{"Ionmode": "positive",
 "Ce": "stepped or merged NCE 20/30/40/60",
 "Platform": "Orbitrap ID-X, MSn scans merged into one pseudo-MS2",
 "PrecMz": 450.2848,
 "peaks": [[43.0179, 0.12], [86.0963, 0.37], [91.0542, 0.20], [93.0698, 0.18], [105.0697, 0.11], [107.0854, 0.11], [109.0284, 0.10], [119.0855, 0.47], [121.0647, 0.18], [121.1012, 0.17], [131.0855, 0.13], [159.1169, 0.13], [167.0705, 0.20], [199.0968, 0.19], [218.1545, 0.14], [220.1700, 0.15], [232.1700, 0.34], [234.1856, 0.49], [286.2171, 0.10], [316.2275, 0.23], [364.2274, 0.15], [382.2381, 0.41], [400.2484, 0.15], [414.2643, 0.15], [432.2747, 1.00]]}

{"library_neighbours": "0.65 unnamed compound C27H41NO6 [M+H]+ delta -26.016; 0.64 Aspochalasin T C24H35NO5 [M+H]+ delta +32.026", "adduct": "[M+H]+", "formula": "C25H39NO6", "fragments": "432.2747 C25H38NO5+, 234.1856 C15H24NO+, 119.0855 C9H11+", "rdbe": "7", "np_class": "Alkaloids; Pseudoalkaloids", "smiles": "C(CC(C)=CC1C=C(C)C(C)C2C(CC(C)C)NC(=O)C12O)C(O)C(O)C=CC(=O)OC", "name": "Amiaspochalasin I", "reported_from": "Aspergillus micronesiensis, Aspergillus flavipes"}
